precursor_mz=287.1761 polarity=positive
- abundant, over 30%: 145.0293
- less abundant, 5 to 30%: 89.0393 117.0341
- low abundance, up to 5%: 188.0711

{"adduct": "[M+H]+", "candidate_formulas": "C8H24FN6O2P (+2.0 ppm), C17H22N2O2 (+2.4 ppm), C7H23FN8OS (-4.0 ppm), C16H27ClO2 (-4.0 ppm); 16 CHNOPSFCl formulas within 10 ppm", "formula": "C17H22N2O2", "fragments": "145.0293 C9H5O2+; 117.0341 C8H5O+; 89.0393 C7H5+", "smiles": "CC1CCCCN1CCNC(=O)c1coc2ccccc12", "instrument": "Bruker timsTOF Pro 2", "collision_energy": "60 eV", "ccs": "169.8"}
